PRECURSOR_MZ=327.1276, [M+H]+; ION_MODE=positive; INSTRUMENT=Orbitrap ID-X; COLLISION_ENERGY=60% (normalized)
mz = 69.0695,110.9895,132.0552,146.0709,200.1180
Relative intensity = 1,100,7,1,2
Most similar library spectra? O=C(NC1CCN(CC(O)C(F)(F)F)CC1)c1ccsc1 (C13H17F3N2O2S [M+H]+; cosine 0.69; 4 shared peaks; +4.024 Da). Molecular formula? C17H18N4OS. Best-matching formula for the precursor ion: C17H19N4OS+. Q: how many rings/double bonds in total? 11. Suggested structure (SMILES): N#Cc1cccnc1N1CCC(CNC(=O)c2cccs2)CC1.
